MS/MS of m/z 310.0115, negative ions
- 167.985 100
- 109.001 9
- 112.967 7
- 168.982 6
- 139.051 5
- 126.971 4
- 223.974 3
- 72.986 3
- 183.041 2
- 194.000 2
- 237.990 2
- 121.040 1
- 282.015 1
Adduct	[M-H]-
Candidate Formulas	C9H8F3N3O4S (0.0 ppm), C7H2F5N7O2 (-0.8 ppm), C9H11F2N3O3S2 (-7.1 ppm); 76 CHNOPSFCl formulas within 10 ppm
Formula	C9H8F3N3O4S
Fragments	223.974 C5HF3N3O2S-, 167.985 C3HF3N3S-
Smiles	O=C(O)C1CCC(C(=O)Nc2nnc(C(F)(F)F)s2)O1
Instrument	Bruker timsTOF Pro 2
Collision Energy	40 eV
Ccs	165.6
